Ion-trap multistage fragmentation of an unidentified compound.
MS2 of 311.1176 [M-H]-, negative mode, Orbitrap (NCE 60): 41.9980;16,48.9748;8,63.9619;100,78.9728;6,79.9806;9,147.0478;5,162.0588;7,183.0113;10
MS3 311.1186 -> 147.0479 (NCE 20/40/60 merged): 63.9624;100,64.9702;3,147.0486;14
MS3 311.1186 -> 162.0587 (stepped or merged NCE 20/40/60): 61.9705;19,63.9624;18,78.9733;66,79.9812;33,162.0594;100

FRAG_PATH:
C13H19N4O3S- -(C7H8N4O)-> C6H11O2S-
C13H19N4O3S- -(C7H7N3O)-> C6H12NO2S-
{"formula": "C13H20N4O3S", "smiles": "O=C(NS(=O)(=O)C1CCCCC1)c1cn(CC2CC2)nn1"}
